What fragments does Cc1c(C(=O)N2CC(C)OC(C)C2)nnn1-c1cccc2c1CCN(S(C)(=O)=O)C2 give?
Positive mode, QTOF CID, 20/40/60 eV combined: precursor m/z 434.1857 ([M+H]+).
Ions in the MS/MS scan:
s (30-100%):
184.0897, 291.0806, 434.1869 [C20H28N5O4S+]
m (5-30%):
142.0867 [C7H12NO2+], 144.0814, 156.0790, 157.0887, 158.0966, 183.0930 [C12H11N2+], 186.0960, 199.0882, 211.0872 [C13H11N2O+], 213.1043, 251.0854, 293.0966, 305.1324, 323.1438, 376.1450 [C17H22N5O3S+], 378.1856, 406.1803
